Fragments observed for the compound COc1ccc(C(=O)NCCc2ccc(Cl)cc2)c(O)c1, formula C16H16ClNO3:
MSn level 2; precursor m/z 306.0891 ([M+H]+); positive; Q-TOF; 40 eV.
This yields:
77.0391 (61), 95.0496 (78), 103.0546 (461), 123.0444 (26), 125.0598 (23), 139.0313 (452), 151.0393 (999)
Ion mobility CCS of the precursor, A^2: 168.5
